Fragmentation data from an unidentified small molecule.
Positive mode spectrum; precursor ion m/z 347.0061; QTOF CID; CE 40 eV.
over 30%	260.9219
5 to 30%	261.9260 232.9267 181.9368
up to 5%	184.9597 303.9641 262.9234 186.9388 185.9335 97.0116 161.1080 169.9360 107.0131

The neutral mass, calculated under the [M+H]+ assumption, is 347.0061 - 1.0073 = 345.9988 Da.
Allowing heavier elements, C12H15BrN2O3S fits at +0.4 ppm (RDBE 6).
Major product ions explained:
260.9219 C8H6BrO3S+, loss of C4H10N2
232.9267 C7H6BrO2S+, loss of C5H10N2O
181.9368 C7H3BrO+, loss of C5H13N2O2S
Bond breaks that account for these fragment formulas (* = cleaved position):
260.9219 *C(=O)c1cc(S(C)(=O)=O)ccc1Br
232.9267 *c1cc(S(C)(=O)=O)ccc1Br
181.9368 *C(=O)c1cc(*)ccc1Br
Conclusion: 1-(2-bromo-5-methanesulfonylbenzoyl)piperazine, C12H15BrN2O3S, CS(=O)(=O)c1ccc(Br)c(C(=O)N2CCNCC2)c1.
